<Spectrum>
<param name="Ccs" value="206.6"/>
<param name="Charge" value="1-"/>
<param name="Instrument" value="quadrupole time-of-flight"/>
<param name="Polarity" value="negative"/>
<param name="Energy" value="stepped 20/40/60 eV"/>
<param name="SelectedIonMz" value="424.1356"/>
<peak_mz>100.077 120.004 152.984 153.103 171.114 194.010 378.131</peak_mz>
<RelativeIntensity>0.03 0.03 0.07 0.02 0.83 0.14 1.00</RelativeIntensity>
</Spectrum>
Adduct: [M+HCOO]-
Candidate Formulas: C10H24ClF2N7O2S (+1.4 ppm), C18H25N3O2S2 (-3.8 ppm), C22H22NO3P (+9.7 ppm); 109 CHNOPSFCl formulas within 10 ppm
Formula: C18H25N3O2S2
Fragments: 378.131 C18H24N3O2S2-, 194.010 C9H8NS2-, 171.114 C8H15N2O2-
Groups: amide; thiophene; thiazole
Smiles: c1(-c2csc(C)n2)ccc(CCNC(=O)C(C)NC(=O)C(C)(C)C)s1
